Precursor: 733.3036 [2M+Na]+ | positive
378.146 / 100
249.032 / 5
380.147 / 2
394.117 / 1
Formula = C16H25N3O4S
Rdbe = 6
Instrument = Bruker timsTOF Pro 2
Collision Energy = 20/40/60 eV combined
Ccs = 258.9
